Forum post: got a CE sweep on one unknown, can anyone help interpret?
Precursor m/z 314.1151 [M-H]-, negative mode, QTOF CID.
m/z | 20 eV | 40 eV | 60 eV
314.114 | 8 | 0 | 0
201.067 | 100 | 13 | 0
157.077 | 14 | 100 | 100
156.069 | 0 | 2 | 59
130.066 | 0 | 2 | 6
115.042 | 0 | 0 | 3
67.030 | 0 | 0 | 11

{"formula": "C16H17N3O4", "smiles": "Cc1cc(C(=O)N2CCOCC2C(=O)O)ccc1-n1cccn1"}
